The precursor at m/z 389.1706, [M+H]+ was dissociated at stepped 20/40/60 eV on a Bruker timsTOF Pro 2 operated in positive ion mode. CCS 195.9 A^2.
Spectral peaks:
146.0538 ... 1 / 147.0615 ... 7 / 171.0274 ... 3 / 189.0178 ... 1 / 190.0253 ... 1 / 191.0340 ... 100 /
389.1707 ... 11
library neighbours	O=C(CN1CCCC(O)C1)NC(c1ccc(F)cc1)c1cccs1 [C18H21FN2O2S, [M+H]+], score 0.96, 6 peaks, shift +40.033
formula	C21H25FN2O2S
fragments	191.0340 C11H8FS+
smiles	O=C(CN1CCOC2CCCCC21)NC(c1ccc(F)cc1)c1cccs1
name	N-[(4-fluorophenyl)(thiophen-2-yl)methyl]-2-(octahydro-2H-1,4-benzoxazin-4-yl)acetamide
